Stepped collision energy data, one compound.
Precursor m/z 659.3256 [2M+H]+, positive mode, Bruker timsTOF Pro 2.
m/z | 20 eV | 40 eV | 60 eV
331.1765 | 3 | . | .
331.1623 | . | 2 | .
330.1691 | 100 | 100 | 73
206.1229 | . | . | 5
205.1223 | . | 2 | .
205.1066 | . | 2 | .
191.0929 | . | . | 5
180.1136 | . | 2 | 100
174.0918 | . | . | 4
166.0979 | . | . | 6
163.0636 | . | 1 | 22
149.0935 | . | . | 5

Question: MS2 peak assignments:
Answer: 180.1136 C9H14N3O+
Question: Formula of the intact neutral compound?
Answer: C15H19N7O2
Question: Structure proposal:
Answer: c1cn(C)c(=O)c2nnc(CN(C)c3cc(C)nc(COC)n3)n12
